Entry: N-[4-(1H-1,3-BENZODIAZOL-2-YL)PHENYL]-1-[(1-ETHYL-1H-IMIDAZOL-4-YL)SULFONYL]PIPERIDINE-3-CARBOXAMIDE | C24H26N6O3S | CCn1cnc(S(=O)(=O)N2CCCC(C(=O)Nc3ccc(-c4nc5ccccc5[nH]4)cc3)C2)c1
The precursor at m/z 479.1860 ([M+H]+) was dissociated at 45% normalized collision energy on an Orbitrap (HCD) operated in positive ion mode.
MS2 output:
**abundant (>30%)** 177.0327 210.1025 [C13H12N3+]
**less abundant (5-30%)** 270.0906 [C11H16N3O3S+] 159.0221 [C5H7N2O2S+] 97.0758 [C5H9N2+] 206.1287 143.0272 [C5H7N2OS+] 56.0494 [C3H6N+]
**low abundance (<5%)** 479.1846 [C24H27N6O3S+] 127.0323 145.0429 [C5H9N2OS+] 242.0957 [C10H16N3O2S+] 110.0600 [C6H8NO+] 301.1447 [C19H17N4+] 188.0487 [C6H10N3O2S+]
